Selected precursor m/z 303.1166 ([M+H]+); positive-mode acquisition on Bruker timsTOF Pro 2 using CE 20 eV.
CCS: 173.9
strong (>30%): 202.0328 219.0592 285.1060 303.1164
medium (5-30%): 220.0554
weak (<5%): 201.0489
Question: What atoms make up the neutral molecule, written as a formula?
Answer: C16H18N2O2S
Question: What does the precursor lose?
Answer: H2O (water) to 285.1060
Question: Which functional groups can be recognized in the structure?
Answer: amide; alcohol; benzene ring; thiazole
Question: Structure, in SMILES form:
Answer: Cc1ccccc1-c1nc(C(=O)NC2CCC(O)C2)cs1
Question: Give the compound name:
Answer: N-[(1S,3R)-3-hydroxycyclopentyl]-2-(2-methylphenyl)-1,3-thiazole-4-carboxamide
